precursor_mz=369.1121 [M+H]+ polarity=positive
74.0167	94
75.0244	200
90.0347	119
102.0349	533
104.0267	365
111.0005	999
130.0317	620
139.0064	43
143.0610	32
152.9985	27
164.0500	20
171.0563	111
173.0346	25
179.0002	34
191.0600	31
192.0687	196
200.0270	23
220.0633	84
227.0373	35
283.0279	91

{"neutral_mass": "368.1040", "formula": "C19H17ClN4O2", "fragments": "192.0687 C13H8N2+; 130.0317 C8H4NO+; 111.0005 C6H4Cl+; 102.0349 C7H4N+; 75.0244 C6H3+", "smiles": "c1c(Cl)cccc1-c1noc(-c2ccccc2C(=O)N2CCC(N)C2)n1", "instrument": "Bruker timsTOF Pro 2", "collision_energy": "60 eV", "ccs": "183.5"}
